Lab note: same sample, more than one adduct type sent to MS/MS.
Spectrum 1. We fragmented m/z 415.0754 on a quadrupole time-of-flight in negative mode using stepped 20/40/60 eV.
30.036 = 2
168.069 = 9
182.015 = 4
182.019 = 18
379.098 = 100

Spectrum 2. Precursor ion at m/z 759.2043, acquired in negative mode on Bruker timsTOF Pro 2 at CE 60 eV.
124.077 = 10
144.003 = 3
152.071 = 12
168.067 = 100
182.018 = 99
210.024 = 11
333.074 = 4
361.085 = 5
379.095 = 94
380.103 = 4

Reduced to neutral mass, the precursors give 380.1060 from 415.0754 as [M+Cl]-, 380.1058 from 759.2043 as [2M-H]-.
formula	C17H18ClFN4O3
fragments	from the [M+Cl]- precursor, 379.098 C17H17ClFN4O3-
smiles	Cc1c(C(=O)NC2CCC(C(=O)O)CC2)nnn1-c1ccc(F)c(Cl)c1
name	4-[1-(3-chloro-4-fluorophenyl)-5-methyl-1H-1,2,3-triazole-4-amido]cyclohexane-1-carboxylic acid
